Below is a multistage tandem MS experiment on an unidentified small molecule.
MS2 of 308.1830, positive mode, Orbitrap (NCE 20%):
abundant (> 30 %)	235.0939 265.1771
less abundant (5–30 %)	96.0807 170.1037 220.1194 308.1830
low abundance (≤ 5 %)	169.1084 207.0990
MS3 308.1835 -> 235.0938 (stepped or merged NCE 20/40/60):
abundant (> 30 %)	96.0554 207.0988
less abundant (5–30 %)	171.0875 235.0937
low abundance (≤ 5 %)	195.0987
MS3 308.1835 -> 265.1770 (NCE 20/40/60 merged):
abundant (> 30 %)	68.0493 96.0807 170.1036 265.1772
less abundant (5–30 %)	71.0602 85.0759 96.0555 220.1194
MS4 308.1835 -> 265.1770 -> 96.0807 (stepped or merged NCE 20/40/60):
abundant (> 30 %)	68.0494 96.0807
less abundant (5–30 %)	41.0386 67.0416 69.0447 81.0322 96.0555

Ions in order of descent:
C13H22N7O2+ -(C4H11N)-> C9H11N6O2+
C13H22N7O2+ -(CHNO)-> C12H21N6O+ -(C6H11N5O)-> C6H10N+
Adduct	[M+H]+
Formula	C13H21N7O2
Smiles	CCN(CC)C(=O)CN(C#N)c1nc(OC)nc(N(C)C)n1
Name	2-{cyano[4-(dimethylamino)-6-methoxy-1,3,5-triazin-2-yl]amino}-N,N-diethylacetamide
